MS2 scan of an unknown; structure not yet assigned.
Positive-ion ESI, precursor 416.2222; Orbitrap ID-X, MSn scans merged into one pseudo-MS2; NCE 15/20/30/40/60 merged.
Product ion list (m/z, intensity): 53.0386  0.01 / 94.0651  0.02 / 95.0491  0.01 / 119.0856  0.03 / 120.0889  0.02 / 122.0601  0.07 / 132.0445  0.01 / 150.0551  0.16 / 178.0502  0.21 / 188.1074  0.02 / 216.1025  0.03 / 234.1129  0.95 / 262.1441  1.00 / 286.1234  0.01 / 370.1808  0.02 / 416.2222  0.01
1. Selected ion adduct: [M+H]+
2. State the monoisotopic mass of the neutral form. 415.2147
3. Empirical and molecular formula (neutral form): C27H29NO3
4. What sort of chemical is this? Quinolines and derivatives / Phenylquinolines
5. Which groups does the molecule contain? ester; ketone; benzene ring
6. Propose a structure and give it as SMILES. CCOC(=O)C1=C(C)NC2=C(C(=O)CC(C)(C)C2)C1c1ccc(-c2ccccc2)cc1
7. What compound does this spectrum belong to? ITD-1
